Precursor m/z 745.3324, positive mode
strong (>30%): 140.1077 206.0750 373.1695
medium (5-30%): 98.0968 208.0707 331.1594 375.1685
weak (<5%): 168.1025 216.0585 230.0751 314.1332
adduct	[2M+H]+
formula	C19H24N4O2S
fragments	373.1695 C19H25N4O2S+, 331.1594 C17H23N4OS+, 206.0750 C10H12N3S+, 140.1077 C8H14NO+, 98.0968 C6H12N+
smiles	CC(=O)NC1(C(=O)Nc2ccc(Sc3nccn3C)cc2)CCCCC1
name	1-acetamido-N-{4-[(1-methyl-1H-imidazol-2-yl)sulfanyl]phenyl}cyclohexane-1-carboxamide
instrument	Bruker timsTOF Pro 2
collision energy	60 eV
ccs	274.0
